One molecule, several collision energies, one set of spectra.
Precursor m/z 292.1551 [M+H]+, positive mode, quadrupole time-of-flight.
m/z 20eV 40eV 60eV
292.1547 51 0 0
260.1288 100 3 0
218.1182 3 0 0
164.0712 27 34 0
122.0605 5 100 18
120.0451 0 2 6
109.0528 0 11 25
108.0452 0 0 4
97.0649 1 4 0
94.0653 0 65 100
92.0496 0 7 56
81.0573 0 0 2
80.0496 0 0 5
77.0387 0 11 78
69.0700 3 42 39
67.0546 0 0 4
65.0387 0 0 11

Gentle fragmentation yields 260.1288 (C15H18NO3+) as the main ion, while stronger fragmentation makes 94.0653 (C6H8N+) the main ion.
Which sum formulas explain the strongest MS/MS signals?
260.1288 C15H18NO3+; 164.0712 C9H10NO2+; 122.0605 C7H8NO+; 109.0528 C6H7NO+; 94.0653 C6H8N+; 92.0496 C6H6N+; 77.0387 C6H5+; 69.0700 C5H9+
MolecularFormula:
C16H21NO4
Give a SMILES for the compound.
COC(=O)CCOc1ccc(NC(=O)C2CCCC2)cc1
